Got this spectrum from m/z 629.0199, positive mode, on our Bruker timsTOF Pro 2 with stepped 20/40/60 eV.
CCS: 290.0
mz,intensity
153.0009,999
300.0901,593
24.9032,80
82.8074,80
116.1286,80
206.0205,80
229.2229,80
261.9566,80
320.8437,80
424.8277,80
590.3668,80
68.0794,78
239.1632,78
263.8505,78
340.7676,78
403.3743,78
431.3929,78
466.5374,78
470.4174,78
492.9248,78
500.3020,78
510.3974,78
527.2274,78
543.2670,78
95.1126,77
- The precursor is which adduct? [2M+Na]+
- Provide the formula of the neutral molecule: C10H10FN3O3S2
- Rings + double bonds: 7
